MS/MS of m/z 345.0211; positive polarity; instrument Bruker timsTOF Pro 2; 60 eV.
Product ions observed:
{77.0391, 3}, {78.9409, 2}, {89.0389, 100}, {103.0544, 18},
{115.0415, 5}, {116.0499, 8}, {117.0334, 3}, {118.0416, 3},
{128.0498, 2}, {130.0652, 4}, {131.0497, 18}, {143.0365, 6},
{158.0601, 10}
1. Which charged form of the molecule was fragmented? [M+H]+
2. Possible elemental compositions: C15H9ClN4O2S (+1.0 ppm), C10H13ClO11 (-2.4 ppm), C9H10F2N2O8S (+3.6 ppm), C7H14Cl2N8S2 (-6.3 ppm), C10H15ClFN2O4PS (-7.1 ppm); 143 CHNOPSFCl formulas within 10 ppm
3. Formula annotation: C15H9ClN4O2S
4. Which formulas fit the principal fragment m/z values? 158.0601 C10H8NO+, 130.0652 C9H8N+, 116.0499 C8H6N+, 115.0415 C8H5N+
5. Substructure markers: 77.0391 = phenyl
6. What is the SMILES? o1nc(-c2ncsc2Cl)nc1-c1cc2ccccc2c(=O)n1C
